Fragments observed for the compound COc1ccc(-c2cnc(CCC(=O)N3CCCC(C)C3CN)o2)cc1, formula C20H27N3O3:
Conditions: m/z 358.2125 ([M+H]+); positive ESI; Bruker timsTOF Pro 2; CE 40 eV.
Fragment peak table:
big peaks: 165.140	188.072	230.082	340.202
mid-size peaks: 95.086	112.113	133.066	166.126	325.179
small peaks: 139.124	193.134
CCS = 192.4
